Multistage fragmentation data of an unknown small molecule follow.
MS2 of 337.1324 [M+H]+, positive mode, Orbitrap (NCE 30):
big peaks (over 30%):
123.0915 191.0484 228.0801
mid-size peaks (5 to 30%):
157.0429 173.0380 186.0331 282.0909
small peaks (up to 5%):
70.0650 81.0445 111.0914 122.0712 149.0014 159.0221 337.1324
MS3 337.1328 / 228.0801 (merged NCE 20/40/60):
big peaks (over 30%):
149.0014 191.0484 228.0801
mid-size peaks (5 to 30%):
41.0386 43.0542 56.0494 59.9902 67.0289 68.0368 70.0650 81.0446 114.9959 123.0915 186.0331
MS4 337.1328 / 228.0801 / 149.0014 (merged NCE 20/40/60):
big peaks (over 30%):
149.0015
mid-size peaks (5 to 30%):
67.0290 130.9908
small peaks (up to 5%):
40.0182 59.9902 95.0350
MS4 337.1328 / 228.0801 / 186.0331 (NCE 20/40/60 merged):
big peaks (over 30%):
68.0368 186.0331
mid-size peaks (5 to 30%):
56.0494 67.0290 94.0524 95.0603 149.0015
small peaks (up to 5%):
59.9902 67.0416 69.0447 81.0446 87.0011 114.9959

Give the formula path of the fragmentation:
C15H21N4O3S+, minus C6H7NO gives C9H14N3O2S+, minus C3H6 gives C6H8N3O2S+
1. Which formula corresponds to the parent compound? C15H20N4O3S
2. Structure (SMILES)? Cc1cc(OC2CN(S(=O)(=O)c3cn(C(C)C)cn3)C2)ccn1
